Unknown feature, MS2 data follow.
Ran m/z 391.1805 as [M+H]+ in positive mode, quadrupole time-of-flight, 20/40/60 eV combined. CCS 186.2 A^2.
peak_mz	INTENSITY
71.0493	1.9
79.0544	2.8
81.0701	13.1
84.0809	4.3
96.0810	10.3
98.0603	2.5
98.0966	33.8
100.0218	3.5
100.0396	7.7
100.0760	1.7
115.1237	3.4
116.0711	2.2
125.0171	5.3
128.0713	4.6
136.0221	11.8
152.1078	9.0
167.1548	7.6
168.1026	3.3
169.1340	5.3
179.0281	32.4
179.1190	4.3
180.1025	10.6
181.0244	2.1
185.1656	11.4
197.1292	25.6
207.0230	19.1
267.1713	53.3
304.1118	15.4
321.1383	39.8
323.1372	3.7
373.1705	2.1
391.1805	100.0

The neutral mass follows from [M+H]+ as 391.1805 - 1.0073 = 390.1732 Da.
Q: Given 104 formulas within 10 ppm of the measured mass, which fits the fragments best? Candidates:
C12H26N10OS2 -0.1 ppm, 79%
C19H26N4O3S +1.7 ppm, 98%
C18H28ClFN2O4 +2.7 ppm, 89%
Fragment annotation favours C19H26N4O3S, with a +1.7 ppm error and RDBE of 9.
Taking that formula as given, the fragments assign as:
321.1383 C15H21N4O2S+, loss of C4H6O
304.1118 C15H18N3O2S+, loss of C4H9NO
197.1292 C10H17N2O2+, loss of C9H10N2OS
185.1656 C10H21N2O+, loss of C9H6N2O2S
180.1025 C10H14NO2+, loss of C9H13N3OS
179.0281 C8H7N2OS+, loss of C11H20N2O2
98.0966 C6H12N+, loss of C13H15N3O3S
96.0810 C6H10N+, loss of C13H17N3O3S
81.0701 C6H9+, loss of C13H18N4O3S
Conclusion: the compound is CCCC(=O)NCC1CCCN(C(=O)CCc2nc(-c3ccsc3)no2)C1, formula C19H26N4O3S.
